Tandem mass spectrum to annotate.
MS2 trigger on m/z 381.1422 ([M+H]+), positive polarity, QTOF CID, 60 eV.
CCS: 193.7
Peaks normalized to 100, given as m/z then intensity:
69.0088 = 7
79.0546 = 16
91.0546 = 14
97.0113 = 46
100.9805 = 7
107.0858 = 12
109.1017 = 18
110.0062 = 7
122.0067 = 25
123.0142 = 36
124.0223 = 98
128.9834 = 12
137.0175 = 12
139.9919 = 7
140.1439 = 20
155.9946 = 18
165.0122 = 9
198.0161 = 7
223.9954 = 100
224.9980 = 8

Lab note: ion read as [M+H]+, so M = 381.1422 - 1.0073 = 380.1349 Da.
Only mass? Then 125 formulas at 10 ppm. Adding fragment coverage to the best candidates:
C14H25FN4O3S2 -0.8 ppm, 75%
C12H19F3N8OS -1.4 ppm, 70%
C15H29N2O3PS2 -2.1 ppm, 72%
C17H24N4O2S2 +2.3 ppm, 98%
C22H21FN2OS -2.5 ppm, 68%
Consensus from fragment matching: C17H24N4O2S2 (+2.3 ppm error, RDBE 8).
Reading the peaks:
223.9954 C8H6N3OS2+, loss of C9H19NO
140.1439 C9H18N+, loss of C8H7N3O2S2
109.1017 C8H13+, loss of C9H12N4O2S2
97.0113 C5H5S+, loss of C12H20N4O2S
79.0546 C6H7+, loss of C11H18N4O2S2
Proposed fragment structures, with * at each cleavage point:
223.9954 *C(=O)Nc1nc(-c2sccc2C)ns1
140.1439 *N(C)CC1(*)CCCCCC1
109.1017 *CC1(*)CCCCCC1
97.0113 *c1sccc1C
Spectrum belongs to 1-[(1-hydroxycycloheptyl)methyl]-1-methyl-3-[3-(3-methylthiophen-2-yl)-1,2,4-thiadiazol-5-yl]urea (C17H24N4O2S2); structure given as Cc1ccsc1-c1nsc(NC(=O)N(C)CC2(O)CCCCCC2)n1.
